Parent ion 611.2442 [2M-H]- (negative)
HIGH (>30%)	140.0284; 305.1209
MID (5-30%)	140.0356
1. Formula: C13H18N6OS
2. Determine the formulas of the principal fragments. 140.0284 C5H6N3S-
3. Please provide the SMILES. Cc1c(C(C)NC(=O)Nc2nnc(C3CC3)s2)cnn1C
4. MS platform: Bruker timsTOF Pro 2
5. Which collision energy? 40 eV
6. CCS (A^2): 255.6
